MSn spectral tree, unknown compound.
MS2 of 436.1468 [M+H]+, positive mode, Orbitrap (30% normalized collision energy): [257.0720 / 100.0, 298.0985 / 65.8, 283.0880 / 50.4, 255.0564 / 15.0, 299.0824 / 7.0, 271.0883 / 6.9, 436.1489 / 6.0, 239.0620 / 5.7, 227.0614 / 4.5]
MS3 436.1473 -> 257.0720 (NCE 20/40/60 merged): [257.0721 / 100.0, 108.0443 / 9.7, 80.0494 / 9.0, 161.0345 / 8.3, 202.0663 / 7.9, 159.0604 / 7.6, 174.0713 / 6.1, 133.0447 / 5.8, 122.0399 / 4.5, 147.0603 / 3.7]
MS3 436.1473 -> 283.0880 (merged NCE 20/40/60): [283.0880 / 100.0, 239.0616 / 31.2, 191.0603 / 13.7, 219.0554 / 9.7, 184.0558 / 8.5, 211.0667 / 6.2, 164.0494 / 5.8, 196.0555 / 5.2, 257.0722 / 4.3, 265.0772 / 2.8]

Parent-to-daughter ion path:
C24H20F2N3O3+ -(C10H10FNO)-> C14H10FN2O2+
C24H20F2N3O3+ -(C8H8FNO)-> C16H12FN2O2+
formula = C24H19F2N3O3
smiles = Cc1noc2nc(-c3ccc(F)cc3)cc(C(=O)N3CCOC(c4cccc(F)c4)C3)c12
